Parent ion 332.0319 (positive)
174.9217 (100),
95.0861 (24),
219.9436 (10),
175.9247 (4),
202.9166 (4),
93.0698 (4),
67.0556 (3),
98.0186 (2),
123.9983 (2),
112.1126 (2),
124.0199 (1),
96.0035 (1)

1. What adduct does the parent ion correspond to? [M+H]+
2. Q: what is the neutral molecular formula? C13H18BrNO2S
3. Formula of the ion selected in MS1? C13H19BrNO2S+
4. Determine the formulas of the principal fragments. 219.9436 C6H7BrNOS+, 202.9166 C6H4BrOS+, 174.9217 C5H4BrS+, 95.0861 C7H11+, 93.0698 C7H9+
5. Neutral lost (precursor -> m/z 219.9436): C7H12O
6. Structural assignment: O=C(Cc1cscc1Br)NC1CCC(CO)CC1
7. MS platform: Bruker timsTOF Pro 2
8. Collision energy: 40 eV
9. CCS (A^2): 169.7
